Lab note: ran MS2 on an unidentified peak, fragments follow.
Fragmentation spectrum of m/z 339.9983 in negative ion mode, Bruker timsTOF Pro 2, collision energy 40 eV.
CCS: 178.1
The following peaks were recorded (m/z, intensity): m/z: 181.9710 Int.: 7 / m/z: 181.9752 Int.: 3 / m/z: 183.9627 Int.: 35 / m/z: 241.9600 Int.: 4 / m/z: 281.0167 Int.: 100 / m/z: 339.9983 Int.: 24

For [M-H]- the neutral molecule weighs 339.9983 + 1.0073 = 341.0056.
Even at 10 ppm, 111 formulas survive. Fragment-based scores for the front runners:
C12H12N3O3PS2 -0.6 ppm, 100%
C11H8FN5O3S2 +0.9 ppm, 100%
C13H12ClN3O2S2 -1.1 ppm, 100%
C8H13Cl2N7S2 +1.4 ppm, 100%
Same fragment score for C13H12ClN3O2S2 and C8H13Cl2N7S2; reported formula C13H12ClN3O2S2 (error -1.1 ppm, RDBE 9).
Major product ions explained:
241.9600 C8H5ClN3S2-, loss of C5H6O2
183.9627 C7H3ClNOS-, loss of C6H8N2OS
Candidate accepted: O=C(Nc1ccc(Sc2nncs2)c(Cl)c1)C1CCCO1, C13H12ClN3O2S2.
